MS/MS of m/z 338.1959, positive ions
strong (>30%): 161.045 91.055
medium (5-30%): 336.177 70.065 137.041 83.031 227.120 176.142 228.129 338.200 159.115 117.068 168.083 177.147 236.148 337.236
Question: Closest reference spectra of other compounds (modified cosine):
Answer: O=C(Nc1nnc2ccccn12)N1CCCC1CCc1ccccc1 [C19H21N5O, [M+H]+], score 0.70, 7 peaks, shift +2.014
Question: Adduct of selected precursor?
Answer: [M+H]+
Question: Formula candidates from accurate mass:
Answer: C16H29F2NO2S (-0.2 ppm), C11H24FN7O4 (+3.7 ppm), C19H23N5O (-4.9 ppm), C16H26F3NO3 (+6.4 ppm), C22H27NS (+6.5 ppm); 22 CHNOPSFCl formulas within 10 ppm
Question: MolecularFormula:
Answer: C19H23N5O
Question: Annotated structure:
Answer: N#Cc1cccc(OCCN2CCC(c3nnc4n3CCC4)CC2)c1
Question: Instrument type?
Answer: Bruker timsTOF Pro 2
Question: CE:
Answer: stepped 20/40/60 eV
